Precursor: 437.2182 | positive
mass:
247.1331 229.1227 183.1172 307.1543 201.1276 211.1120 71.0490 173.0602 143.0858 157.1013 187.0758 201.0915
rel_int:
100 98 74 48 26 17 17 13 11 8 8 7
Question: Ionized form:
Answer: [M+H]+
Question: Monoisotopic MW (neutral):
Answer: 436.2097
Question: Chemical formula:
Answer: C23H32O8
Question: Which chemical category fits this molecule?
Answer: Prenol lipids / Terpene lactones
Question: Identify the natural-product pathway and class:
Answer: Terpenoids; Sesquiterpenoids
Question: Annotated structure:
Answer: C=C1C(=O)OC2CC(COC(=O)C(C)C)=C(C(C)CCCOC(C)=O)C(OC(C)=O)C12
Question: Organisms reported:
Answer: Eriophyllum lanatum
Question: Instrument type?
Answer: Orbitrap ID-X
Question: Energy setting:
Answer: 20% (normalized)
